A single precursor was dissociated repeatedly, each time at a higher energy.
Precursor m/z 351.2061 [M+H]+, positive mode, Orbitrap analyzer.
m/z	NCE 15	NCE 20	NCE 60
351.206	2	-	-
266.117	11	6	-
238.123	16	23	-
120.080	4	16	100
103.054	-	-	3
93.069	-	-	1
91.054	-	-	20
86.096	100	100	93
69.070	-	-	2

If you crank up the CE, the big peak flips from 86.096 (C5H12N+) to 120.080 (C8H10N+).
Formula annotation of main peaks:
266.117 C17H16NO2+, 238.123 C16H16NO+, 120.080 C8H10N+, 91.054 C7H7+, 86.096 C5H12N+
Composition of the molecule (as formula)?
C22H26N2O2
Report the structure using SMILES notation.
O=C(Cc1ccccc1)NC(Cc1ccccc1)C(=O)N1CCCCC1
